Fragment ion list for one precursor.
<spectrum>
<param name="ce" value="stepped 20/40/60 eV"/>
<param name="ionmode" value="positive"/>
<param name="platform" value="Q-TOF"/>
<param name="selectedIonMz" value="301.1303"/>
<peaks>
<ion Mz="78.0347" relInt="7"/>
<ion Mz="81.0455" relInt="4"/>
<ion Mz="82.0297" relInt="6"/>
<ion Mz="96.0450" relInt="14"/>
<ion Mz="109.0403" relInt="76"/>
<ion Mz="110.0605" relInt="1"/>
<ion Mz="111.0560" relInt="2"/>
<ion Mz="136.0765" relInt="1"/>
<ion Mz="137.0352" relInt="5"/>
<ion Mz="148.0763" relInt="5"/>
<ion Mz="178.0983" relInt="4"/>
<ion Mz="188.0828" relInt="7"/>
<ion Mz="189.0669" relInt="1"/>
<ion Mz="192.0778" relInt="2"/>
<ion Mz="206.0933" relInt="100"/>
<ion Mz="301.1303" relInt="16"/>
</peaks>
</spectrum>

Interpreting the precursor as [M+H]+ gives M = 301.1303 - 1.0073, i.e. 300.1230 Da.
My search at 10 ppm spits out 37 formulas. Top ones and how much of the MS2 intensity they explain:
C12H17FN4O4 -1.2 ppm, 97%
C15H16N4O3 +2.6 ppm, 100%
C10H17ClN8O +5.5 ppm, 97%
C9H17N8O2P +6.0 ppm, 100%
Tie-break: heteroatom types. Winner C15H16N4O3 (+2.6 ppm, RDBE 10); runner-up C9H17N8O2P needs more element kinds.
With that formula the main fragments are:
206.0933 C10H12N3O2+, loss of C5H5NO
188.0828 C10H10N3O+, loss of C5H7NO2
148.0763 C9H10NO+, loss of C6H7N3O2
137.0352 C6H5N2O2+, loss of C9H12N2O
109.0403 C5H5N2O+, loss of C10H12N2O2
96.0450 C5H6NO+, loss of C10H11N3O2
82.0297 C4H4NO+, loss of C11H13N3O2
81.0455 C4H5N2+, loss of C11H12N2O3
78.0347 C5H4N+, loss of C10H13N3O3
Confirmed: COc1nccc(C(=O)N2CCC(Oc3ccccn3)C2)n1 (C15H16N4O3).
Isomers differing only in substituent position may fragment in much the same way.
